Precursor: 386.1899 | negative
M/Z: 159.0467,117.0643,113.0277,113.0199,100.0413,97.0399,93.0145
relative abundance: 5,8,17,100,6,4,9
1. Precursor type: [M+HCOO]-
2. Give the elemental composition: C17H25F2N3O2
3. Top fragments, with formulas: 113.0199 C6H3F2-; 100.0413 C4H6NO2-; 93.0145 C6H2F-
4. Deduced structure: CC(C)N1CCC(NC(=O)NCCCO)C1c1ccc(F)c(F)c1
5. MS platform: Bruker timsTOF Pro 2
6. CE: 60 eV
7. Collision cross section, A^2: 190.6
